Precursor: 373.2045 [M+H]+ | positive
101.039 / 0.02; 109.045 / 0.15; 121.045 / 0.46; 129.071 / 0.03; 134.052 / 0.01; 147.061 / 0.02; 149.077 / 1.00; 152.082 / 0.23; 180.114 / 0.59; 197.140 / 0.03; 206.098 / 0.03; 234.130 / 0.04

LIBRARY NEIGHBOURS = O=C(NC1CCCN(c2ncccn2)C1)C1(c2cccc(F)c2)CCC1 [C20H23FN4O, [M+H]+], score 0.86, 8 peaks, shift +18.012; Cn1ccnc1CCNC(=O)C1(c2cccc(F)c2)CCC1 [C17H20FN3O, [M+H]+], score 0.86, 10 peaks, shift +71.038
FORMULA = C20H25FN4O2
FRAGMENTS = 180.114 C9H14N3O+, 149.077 C10H10F+, 121.045 C8H6F+
SMILES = O=C(NCCCn1nc2n(c1=O)CCCC2)C1(c2ccc(F)cc2)CCC1
INSTRUMENT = Bruker timsTOF Pro 2
COLLISION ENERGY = 40 eV
CCS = 193.9
